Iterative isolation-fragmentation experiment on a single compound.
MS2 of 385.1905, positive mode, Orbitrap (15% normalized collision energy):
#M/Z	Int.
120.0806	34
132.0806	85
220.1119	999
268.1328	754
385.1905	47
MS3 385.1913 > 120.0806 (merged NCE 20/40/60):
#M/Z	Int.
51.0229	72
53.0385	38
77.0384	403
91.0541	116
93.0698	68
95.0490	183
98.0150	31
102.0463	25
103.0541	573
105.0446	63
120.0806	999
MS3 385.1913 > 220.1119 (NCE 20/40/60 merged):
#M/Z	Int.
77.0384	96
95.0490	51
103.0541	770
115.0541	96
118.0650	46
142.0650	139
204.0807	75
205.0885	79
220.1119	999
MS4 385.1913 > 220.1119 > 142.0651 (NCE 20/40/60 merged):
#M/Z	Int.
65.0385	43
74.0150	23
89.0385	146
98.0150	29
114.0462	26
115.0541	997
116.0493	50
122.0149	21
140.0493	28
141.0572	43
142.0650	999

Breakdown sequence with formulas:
C25H25N2O2+ -(C17H15NO2)-> C8H10N+
C25H25N2O2+ -(C9H11NO2)-> C16H14N+ -(C6H6)-> C10H8N+
ADDUCT: [M+H]+
FORMULA: C25H24N2O2
SMILES: Cc1cccc(OCC(=O)NCC(c2ccccc2)c2c[nH]c3ccccc23)c1
